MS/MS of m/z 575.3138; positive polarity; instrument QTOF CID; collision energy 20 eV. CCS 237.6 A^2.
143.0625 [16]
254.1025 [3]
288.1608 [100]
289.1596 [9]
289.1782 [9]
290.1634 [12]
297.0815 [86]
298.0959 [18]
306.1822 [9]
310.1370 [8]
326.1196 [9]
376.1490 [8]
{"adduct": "[2M+H]+", "neutral_mass": "287.1521", "formula": "C17H21NO3"}
